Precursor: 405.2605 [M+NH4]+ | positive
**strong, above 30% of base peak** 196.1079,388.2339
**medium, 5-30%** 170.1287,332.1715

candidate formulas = C20H29N5O3 (-0.9 ppm), C15H30ClN9O (+1.3 ppm), C17H30FN5O4 (-3.9 ppm), C14H34ClN5O5 (+4.7 ppm); 22 CHNOPSFCl formulas within 5 ppm
formula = C20H29N5O3
smiles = CC(C)(C)NC(=O)c1cccc(NC(=O)N2CCC(N3CCNC3=O)CC2)c1
instrument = Orbitrap ID-X
collision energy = NCE 15
